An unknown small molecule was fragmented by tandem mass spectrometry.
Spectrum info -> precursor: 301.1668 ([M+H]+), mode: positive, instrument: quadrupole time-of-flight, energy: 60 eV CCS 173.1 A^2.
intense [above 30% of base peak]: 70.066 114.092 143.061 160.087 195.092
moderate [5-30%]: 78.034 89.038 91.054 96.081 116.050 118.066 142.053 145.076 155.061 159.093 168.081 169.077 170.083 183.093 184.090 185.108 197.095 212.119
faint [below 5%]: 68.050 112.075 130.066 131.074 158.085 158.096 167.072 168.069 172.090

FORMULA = C16H20N4O2
SMILES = Cc1cccc2c(NC3CCCN(CCO)C3=O)ncnc12
